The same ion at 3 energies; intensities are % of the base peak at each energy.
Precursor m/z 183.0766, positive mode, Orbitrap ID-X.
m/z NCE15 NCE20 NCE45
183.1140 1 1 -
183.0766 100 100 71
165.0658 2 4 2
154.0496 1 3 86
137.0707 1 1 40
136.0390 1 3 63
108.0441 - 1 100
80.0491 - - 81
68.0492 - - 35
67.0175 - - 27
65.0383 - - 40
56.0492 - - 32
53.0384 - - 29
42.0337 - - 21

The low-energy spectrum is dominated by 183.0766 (C8H11N2O3+), the high-energy spectrum by 108.0441 (C6H6NO+).
ADDUCT: [M+H]+
FRAGMENTS: 137.0707 C7H9N2O+, 136.0390 C7H6NO2+, 108.0441 C6H6NO+
FORMULA: C8H10N2O3
SMILES: Cc1nn(C)c(=O)c(C(=O)O)c1C
